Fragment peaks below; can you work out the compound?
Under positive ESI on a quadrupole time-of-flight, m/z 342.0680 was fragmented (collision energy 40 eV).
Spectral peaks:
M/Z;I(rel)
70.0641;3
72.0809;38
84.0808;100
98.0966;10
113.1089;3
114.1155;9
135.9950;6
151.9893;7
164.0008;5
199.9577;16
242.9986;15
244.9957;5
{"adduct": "[M+H]+", "precursor_ion": "C14H17ClN3O3S+", "formula": "C14H16ClN3O3S", "groups": "lactam, nitrile, sulfonamide, benzene ring, piperazine, aryl chloride", "smiles": "CCCC1C(=O)NCCN1S(=O)(=O)c1ccc(Cl)cc1C#N"}
